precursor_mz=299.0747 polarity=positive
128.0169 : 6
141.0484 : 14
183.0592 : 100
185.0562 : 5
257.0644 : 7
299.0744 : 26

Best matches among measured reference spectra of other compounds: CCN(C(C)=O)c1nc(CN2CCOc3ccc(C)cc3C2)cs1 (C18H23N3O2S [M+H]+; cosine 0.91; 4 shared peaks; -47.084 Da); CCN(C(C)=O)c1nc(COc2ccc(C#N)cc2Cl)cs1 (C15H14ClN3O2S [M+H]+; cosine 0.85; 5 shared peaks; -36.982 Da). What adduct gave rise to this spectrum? [M+H]+. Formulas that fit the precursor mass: C10H14N6OS2 (+1.2 ppm), C8H16FN4O3PS (+3.2 ppm), C6H14ClF3N4O4 (+6.2 ppm), C18H7FN4 (+6.5 ppm); 53 CHNOPSFCl formulas within 10 ppm. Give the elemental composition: C10H14N6OS2. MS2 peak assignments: 257.0644 C8H13N6S2+, 183.0592 C8H11N2OS+, 141.0484 C6H9N2S+. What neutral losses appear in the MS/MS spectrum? C2H2O (ketene) to 257.0644. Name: N-(4-{[(5-amino-4H-1,2,4-triazol-3-yl)sulfanyl]methyl}-1,3-thiazol-2-yl)-N-ethylacetamide. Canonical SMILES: CCN(C(C)=O)c1nc(CSc2nnc(N)[nH]2)cs1. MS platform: Bruker timsTOF Pro 2. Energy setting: 20 eV. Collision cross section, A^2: 162.4.
